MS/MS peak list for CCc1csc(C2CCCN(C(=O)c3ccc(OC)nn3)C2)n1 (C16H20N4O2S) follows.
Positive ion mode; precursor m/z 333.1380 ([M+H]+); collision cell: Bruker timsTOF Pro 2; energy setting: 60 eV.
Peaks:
81.0449	110
82.0291	74
99.0266	60
109.0403	260
126.0377	167
127.0457	181
132.0813	85
137.0335	177
140.0533	88
150.0379	202
151.0453	161
152.0537	102
164.0538	999
165.0611	714
178.0689	79
180.0847	324
Collision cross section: 172.4
